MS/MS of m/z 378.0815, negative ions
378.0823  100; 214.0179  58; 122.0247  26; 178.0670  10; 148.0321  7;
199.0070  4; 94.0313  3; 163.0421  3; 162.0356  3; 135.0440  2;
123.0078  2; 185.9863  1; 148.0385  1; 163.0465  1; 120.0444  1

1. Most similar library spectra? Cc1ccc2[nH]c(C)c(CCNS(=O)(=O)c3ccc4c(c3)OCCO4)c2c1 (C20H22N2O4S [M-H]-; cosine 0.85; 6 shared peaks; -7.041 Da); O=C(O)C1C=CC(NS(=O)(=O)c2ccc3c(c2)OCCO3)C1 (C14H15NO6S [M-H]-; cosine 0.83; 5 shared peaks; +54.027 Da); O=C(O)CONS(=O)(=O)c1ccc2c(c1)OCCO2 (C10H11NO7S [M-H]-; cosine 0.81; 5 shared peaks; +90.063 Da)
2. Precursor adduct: [M-H]-
3. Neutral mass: 379.0890
4. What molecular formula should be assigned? C18H18FNO5S
5. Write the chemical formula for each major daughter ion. 214.0179 C8H8NO4S-; 199.0070 C8H7O4S-; 178.0670 C10H9FNO-
6. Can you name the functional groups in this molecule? methoxy, sulfonamide, benzene ring, aryl fluoride
7. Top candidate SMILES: COc1cc2c(cc1F)CCC2NS(=O)(=O)c1ccc2c(c1)OCCO2
8. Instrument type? Bruker timsTOF Pro 2
9. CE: 20/40/60 eV combined
10. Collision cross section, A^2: 187.2
